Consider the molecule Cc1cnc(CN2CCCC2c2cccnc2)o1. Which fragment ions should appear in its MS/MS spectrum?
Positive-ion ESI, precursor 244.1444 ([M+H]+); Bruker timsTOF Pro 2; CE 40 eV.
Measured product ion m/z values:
Strong (>30%): 117.058 130.066 132.081 161.108
Medium (5-30%): 80.050 84.045 92.050 96.045
